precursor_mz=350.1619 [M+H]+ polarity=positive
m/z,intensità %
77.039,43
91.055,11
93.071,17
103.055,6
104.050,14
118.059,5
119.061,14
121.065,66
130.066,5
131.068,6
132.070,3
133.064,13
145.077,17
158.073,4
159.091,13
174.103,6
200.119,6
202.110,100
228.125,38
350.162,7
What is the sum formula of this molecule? C19H19N5O2. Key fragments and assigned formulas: 228.125 C12H14N5+, 202.110 C10H12N5+, 121.065 C8H9O+, 93.071 C7H9+, 77.039 C6H5+. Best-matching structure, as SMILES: CC(Oc1ccccc1)C(=O)Nc1ccccc1-c1nnnn1C1CC1. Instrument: Bruker timsTOF Pro 2. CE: 20/40/60 eV combined. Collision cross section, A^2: 178.8.
